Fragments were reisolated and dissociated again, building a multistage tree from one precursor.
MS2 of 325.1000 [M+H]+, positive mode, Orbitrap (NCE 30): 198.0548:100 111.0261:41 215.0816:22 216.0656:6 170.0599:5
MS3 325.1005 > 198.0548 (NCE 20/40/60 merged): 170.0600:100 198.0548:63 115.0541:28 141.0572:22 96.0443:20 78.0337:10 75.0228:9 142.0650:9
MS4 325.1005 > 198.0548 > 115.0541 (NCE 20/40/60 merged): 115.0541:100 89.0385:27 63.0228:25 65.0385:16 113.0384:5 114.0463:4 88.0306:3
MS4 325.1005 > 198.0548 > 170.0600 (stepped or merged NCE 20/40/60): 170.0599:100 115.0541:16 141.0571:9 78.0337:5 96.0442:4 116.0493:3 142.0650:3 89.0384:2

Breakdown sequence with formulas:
C18H17N2O2S+ -(C6H9NS)-> C12H8NO2+ -(CO)-> C11H8NO+
Formula	C18H16N2O2S
Smiles	O=C(NCCc1cccs1)c1cccc(Oc2ccccn2)c1
